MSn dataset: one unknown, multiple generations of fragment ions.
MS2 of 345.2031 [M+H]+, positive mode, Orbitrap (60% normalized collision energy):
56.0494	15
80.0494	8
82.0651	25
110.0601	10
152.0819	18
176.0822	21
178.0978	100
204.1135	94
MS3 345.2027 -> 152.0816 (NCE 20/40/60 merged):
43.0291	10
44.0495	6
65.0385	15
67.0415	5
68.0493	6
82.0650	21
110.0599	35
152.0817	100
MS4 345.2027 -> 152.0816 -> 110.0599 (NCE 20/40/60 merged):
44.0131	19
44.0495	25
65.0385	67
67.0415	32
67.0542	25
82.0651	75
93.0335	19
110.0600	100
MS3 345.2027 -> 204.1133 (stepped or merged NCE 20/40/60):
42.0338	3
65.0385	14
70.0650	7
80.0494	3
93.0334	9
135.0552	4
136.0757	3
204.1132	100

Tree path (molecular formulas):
C17H25N6O2+ -(C10H15N3O)-> C7H10N3O+ -(CH2N2)-> C6H8NO+
C17H25N6O2+ -(C6H11N3O)-> C11H14N3O+
{"formula": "C17H24N6O2", "smiles": "CC(C)c1noc(CN2CCN(c3nc(C4CC4)cc(=O)[nH]3)CC2)n1", "name": "6-cyclopropyl-2-(4-{[3-(propan-2-yl)-1,2,4-oxadiazol-5-yl]methyl}piperazin-1-yl)-3,4-dihydropyrimidin-4-one"}
